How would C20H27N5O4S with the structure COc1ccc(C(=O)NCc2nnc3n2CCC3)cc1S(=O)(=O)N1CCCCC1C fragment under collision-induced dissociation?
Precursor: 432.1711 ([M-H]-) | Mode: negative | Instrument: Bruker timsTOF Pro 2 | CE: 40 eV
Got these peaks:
strong (>30%): 162.060 253.078 269.105 432.174
medium (5-30%): 108.057 121.029 241.111 281.073 334.074
weak (<5%): 64.971 317.072 334.083
